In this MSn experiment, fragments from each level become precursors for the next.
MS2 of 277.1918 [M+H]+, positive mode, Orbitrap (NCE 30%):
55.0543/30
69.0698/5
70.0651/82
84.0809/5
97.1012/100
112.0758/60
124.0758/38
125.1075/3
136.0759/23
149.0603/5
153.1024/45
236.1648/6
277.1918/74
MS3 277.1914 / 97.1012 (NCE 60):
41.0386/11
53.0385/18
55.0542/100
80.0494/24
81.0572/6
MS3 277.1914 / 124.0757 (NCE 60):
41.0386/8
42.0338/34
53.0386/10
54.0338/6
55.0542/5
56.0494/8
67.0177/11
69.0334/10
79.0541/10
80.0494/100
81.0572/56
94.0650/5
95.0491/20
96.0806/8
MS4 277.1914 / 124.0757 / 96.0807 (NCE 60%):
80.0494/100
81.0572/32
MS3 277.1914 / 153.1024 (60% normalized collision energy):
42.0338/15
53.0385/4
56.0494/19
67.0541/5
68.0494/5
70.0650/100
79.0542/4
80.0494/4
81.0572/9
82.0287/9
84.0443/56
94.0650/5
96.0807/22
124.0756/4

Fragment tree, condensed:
C16H25N2O2+, minus C9H12N2O2 gives C7H13+
C16H25N2O2+, minus C9H15NO gives C7H10NO+, minus CO gives C6H10N+
C16H25N2O2+, minus C8H12O gives C8H13N2O+
Formula: C16H24N2O2
Smiles: Cc1cc(C2CCCN2C(=O)C2CCCCCC2)on1
